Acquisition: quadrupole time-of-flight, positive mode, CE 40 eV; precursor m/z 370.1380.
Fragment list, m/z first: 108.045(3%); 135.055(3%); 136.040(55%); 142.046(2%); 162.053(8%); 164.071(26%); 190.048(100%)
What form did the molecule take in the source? [M+H]+. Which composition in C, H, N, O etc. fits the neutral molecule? C17H18F3N3O3. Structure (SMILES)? CCOc1nc(C)ccc1C(=O)NCc1ccc(OCC(F)(F)F)nc1. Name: 2-ethoxy-6-methyl-N-{[6-(2,2,2-trifluoroethoxy)pyridin-3-yl]methyl}pyridine-3-carboxamide.
